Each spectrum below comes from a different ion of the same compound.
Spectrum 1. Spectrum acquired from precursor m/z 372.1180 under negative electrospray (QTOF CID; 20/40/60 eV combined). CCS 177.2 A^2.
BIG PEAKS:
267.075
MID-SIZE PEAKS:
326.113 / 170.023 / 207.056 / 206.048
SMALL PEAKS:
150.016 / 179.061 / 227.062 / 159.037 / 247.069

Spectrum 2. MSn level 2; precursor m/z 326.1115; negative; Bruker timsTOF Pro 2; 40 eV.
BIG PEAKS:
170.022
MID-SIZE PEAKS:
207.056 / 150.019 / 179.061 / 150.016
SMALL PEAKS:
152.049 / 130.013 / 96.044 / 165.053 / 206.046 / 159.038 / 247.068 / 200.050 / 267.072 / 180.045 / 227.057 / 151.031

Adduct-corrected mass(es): 327.1198 from 372.1180 as [M+HCOO]-, 327.1188 from 326.1115 as [M-H]-.
Elemental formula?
C15H16F3N3O2
Annotated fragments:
from the [M-H]- precursor, 179.061 C12H7N2-; 170.022 C8H3F3N-; 152.049 C11H6N-; 150.016 C8H2F2N-; 96.044 C5H6NO-
Structure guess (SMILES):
N#Cc1ccc(N2CCCC(O)(CC(N)=O)C2)c(C(F)(F)F)c1
